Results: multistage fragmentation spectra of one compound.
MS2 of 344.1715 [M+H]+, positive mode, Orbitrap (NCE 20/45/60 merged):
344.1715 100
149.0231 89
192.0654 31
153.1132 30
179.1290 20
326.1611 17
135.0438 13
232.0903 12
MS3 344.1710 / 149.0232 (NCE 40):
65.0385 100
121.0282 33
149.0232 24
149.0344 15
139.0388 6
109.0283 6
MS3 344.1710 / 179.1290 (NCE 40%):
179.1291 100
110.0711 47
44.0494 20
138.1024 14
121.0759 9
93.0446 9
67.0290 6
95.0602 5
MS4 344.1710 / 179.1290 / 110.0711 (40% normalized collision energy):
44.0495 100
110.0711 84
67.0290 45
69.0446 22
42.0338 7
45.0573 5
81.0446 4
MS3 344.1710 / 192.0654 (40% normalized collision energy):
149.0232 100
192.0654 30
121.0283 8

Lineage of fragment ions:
C17H22N5O3+, minus C9H17N5 gives C8H5O3+
C17H22N5O3+, minus C8H7NO3 gives C9H15N4+, minus C4H7N gives C5H8N3+
C17H22N5O3+, minus C7H12N4 gives C10H10NO3+
Question: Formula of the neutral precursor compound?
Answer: C17H21N5O3
Question: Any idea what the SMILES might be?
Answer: CCNc1cc(NCCNC(=O)c2ccc3c(c2)OCO3)nc(C)n1
